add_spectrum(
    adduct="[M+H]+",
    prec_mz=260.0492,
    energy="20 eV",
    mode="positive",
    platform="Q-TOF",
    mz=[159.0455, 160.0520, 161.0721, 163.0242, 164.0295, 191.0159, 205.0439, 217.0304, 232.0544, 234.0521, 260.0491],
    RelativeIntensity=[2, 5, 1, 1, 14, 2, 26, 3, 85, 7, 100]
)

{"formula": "C12H9N3O2S", "fragments": "232.0544 C11H10N3OS+", "neutral_losses": "CO (carbon monoxide) to 232.0544", "smiles": "COc1ccc(C=c2sc3ncnn3c2=O)cc1", "name": "5-[(4-methoxyphenyl)methylidene]-5H,6H-[1,2,4]triazolo[3,2-b][1,3]thiazol-6-one"}
